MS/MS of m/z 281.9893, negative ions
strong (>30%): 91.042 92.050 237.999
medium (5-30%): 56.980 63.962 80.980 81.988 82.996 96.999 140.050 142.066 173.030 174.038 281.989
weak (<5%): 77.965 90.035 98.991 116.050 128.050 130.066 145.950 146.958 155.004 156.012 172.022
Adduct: [M-H]-
Neutral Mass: 282.9973
Candidate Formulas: C13H8Cl2FNO (-0.4 ppm), C10H5NO9 (+0.5 ppm), C11H9NO4S2 (-2.6 ppm), C9H9ClF2NO3P (-3.8 ppm); 19 CHNOPSFCl formulas within 5 ppm
Formula: C11H9NO4S2
Fragments: 237.999 C10H8NO2S2-; 92.050 C6H6N-; 91.042 C6H5N-; 81.988 C4H2S-; 63.962 O2S-
Name: 4-(anilinosulfonyl)-2-thiophenecarboxylic acid
Smiles: c1(C(=O)O)cc(S(=O)(=O)Nc2ccccc2)cs1
Instrument: Orbitrap ID-X, MSn scans merged into one pseudo-MS2
Collision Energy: stepped or merged NCE 15/20/40/60
